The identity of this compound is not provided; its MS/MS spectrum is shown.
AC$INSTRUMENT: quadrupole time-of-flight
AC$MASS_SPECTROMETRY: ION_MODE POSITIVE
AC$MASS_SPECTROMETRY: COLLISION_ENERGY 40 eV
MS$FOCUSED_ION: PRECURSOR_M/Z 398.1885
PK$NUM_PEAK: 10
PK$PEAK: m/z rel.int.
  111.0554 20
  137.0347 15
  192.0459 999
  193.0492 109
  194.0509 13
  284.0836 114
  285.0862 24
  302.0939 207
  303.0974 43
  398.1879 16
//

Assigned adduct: [M+H]+. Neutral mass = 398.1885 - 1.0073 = 397.1812 Da.
86 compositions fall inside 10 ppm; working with C22H24FN3O3 (+2.7 ppm; RDBE 12).
Sub-formulas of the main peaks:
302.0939 C15H13FN3O3+, loss of C7H12
284.0836 C15H11FN3O2+, loss of C7H14O
192.0459 C10H7FNO2+, loss of C12H18N2O
Structural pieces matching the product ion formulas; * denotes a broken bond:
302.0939 *Oc1cccnc1NC(=O)c1cc2c(cc1F)NC(=O)CC2
284.0836 *c1cccnc1NC(=O)c1cc2c(cc1F)NC(=O)CC2
192.0459 *C(=O)c1cc2c(cc1F)NC(=O)CC2
Taken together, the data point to O=C1CCc2cc(C(=O)Nc3ncccc3OCC3CCCCC3)c(F)cc2N1 (C22H24FN3O3).
